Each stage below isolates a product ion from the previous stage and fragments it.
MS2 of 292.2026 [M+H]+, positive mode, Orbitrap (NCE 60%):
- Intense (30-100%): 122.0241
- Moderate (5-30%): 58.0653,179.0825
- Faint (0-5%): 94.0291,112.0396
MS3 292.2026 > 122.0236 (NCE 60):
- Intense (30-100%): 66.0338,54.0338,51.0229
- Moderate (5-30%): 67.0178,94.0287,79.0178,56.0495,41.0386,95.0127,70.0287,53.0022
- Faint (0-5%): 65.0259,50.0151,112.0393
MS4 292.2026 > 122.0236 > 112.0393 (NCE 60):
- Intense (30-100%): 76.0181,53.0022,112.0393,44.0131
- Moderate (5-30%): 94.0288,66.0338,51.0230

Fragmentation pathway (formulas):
C16H26N3O2+ -(C10H22N2)-> C6H4NO2+
Which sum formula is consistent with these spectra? C16H25N3O2. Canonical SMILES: c1(C(=O)NCC(C)N(C)C2CC2)ccc(OC(C)C)nc1.
